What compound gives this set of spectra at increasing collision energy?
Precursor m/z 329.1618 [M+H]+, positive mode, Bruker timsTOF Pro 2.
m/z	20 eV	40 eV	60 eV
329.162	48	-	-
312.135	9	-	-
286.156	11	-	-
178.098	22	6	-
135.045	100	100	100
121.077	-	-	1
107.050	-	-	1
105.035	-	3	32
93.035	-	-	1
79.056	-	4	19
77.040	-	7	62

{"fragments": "286.156 C16H20N3O2+; 178.098 C9H12N3O+; 135.045 C8H7O2+; 105.035 C7H5O+; 79.056 C6H7+; 77.040 C6H5+", "formula": "C17H20N4O3", "name": "6-({[(1,3-dioxaindan-4-yl)methyl]amino}methyl)-4H,5H,6H,7H-pyrazolo[1,5-a]pyridine-3-carboxamide", "smiles": "NC(=O)c1cnn2c1CCC(CNCc1cccc3c1OCO3)C2"}
